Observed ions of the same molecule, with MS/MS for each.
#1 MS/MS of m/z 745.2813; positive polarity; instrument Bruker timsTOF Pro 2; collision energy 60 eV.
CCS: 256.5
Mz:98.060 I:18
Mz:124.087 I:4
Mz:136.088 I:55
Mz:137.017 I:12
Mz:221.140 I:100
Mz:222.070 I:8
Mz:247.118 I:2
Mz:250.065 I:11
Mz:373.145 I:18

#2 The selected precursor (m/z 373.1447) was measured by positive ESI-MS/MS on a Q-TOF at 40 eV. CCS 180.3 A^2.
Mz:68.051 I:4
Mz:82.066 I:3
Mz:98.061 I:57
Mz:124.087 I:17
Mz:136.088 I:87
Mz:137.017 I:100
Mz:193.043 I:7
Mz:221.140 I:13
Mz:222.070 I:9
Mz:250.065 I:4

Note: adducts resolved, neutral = 372.1370 from 745.2813 as [2M+H]+, 372.1374 from 373.1447 as [M+H]+.
Based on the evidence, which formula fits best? C17H20N6O2S. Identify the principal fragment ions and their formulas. from the [2M+H]+ precursor, 222.070 C10H12N3OS+, 221.140 C11H17N4O+, 137.017 C6H5N2S+, 136.088 C7H10N3+, 98.060 C5H8NO+. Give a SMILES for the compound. Cn1c(CN2CCOCC2c2nc(-c3cccs3)no2)nnc1C1CC1. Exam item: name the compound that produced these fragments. 4-[(5-cyclopropyl-4-methyl-4H-1,2,4-triazol-3-yl)methyl]-3-[3-(thiophen-2-yl)-1,2,4-oxadiazol-5-yl]morpholine.
